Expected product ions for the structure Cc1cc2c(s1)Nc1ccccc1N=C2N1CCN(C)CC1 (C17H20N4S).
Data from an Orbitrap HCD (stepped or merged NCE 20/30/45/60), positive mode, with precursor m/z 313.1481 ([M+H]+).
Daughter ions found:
Large | 84.0806	198.0245	256.0899	313.1479
Medium | 42.0338	169.0760	180.0682	213.0481
